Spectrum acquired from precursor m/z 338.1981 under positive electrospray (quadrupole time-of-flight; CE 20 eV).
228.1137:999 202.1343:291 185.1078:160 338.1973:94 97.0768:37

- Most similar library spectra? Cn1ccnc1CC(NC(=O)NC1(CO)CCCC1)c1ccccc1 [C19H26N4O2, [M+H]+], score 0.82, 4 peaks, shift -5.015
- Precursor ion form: [M+H]+
- Formula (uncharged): C19H23N5O
- Give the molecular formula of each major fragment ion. 228.1137 C13H14N3O+; 202.1343 C12H16N3+; 185.1078 C12H13N2+; 97.0768 C5H9N2+
- What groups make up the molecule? urea, benzene ring, imidazole
- Connectivity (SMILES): Cn1ccnc1CC(NC(=O)NCCn1cccc1)c1ccccc1
- Substance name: 1-[2-(1-methyl-1H-imidazol-2-yl)-1-phenylethyl]-3-[2-(1H-pyrrol-1-yl)ethyl]urea
